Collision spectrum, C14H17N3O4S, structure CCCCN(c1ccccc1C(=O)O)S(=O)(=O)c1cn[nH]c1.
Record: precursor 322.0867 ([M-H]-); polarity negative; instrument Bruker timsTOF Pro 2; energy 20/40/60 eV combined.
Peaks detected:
|| m/z || I || assignment ||
|| 251.0865 || 100 ||  ||
|| 214.1353 || 63 ||  ||
|| 322.0876 || 30 || C14H16N3O4S- ||
|| 129.9841 || 26 || C3H2N2O2S- ||
|| 278.0973 || 22 || C13H16N3O2S- ||
|| 242.1304 || 11 ||  ||
|| 130.9919 || 10 || C3H3N2O2S- ||
|| 157.0645 || 7 ||  ||
